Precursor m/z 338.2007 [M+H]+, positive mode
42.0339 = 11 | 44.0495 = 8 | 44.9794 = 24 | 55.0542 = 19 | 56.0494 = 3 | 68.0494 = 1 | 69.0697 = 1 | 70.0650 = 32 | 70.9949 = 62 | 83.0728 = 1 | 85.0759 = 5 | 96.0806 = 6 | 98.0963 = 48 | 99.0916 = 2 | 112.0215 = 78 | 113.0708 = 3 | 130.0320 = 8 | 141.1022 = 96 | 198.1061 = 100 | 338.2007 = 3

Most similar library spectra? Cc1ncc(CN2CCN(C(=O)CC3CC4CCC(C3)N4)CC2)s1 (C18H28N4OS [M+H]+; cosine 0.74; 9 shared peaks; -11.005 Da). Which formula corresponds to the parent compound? C16H27N5OS. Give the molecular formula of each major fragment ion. 198.1061 C9H16N3S+; 141.1022 C7H13N2O+; 112.0215 C5H6NS+. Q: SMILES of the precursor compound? Cc1nc(CN2CCN(C(=O)NC3CCN(C)CC3)CC2)cs1. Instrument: Orbitrap ID-X, MSn scans merged into one pseudo-MS2. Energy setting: merged NCE 20/30/40/60.
